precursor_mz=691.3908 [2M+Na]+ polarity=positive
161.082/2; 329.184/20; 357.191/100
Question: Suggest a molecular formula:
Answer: C17H26N4O3
Question: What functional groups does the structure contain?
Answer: amide; alcohol; morpholine
Question: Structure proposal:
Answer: O=C(Cn1cc(C2CCCCC2O)nn1)N1CCOCC1C1CC1
Question: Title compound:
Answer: 1-(3-cyclopropylmorpholin-4-yl)-2-[4-(2-hydroxycyclohexyl)-1H-1,2,3-triazol-1-yl]ethan-1-one
Question: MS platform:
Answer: Bruker timsTOF Pro 2
Question: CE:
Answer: 60 eV
Question: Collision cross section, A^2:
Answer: 258.4
